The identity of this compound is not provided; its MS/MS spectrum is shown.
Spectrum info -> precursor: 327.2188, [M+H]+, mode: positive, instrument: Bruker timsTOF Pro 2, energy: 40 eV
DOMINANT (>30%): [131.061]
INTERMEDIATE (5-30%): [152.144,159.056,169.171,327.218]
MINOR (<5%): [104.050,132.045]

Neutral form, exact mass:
326.2107
Ion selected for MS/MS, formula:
C19H27N4O+
For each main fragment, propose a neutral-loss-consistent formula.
169.171 C10H21N2+; 159.056 C9H7N2O+; 152.144 C10H18N+; 131.061 C8H7N2+; 104.050 C7H6N+
What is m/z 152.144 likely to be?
C10H18N+
Interpret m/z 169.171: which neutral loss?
C9H6N2O
Assigned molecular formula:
C19H26N4O
Q: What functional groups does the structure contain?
amide; secondary amine; pyridine; piperidine; pyrazole
SMILES:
O=C(Cc1cnn2ccccc12)N1CCCC(C2CCNCC2)C1
Record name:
1-{[3,4'-bipiperidin]-1-yl}-2-{pyrazolo[1,5-a]pyridin-3-yl}ethan-1-one
